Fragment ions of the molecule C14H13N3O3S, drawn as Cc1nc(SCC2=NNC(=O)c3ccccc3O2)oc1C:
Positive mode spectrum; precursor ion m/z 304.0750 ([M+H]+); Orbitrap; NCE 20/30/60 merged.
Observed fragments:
dominant [30-100%]	121.0280 304.0743
intermediate [5-30%]	110.0598 175.0501 271.0951 91.0539 176.0580
minor [0-5%]	138.0545 98.0598 270.0875 119.0489 65.0383 142.0318 130.0318
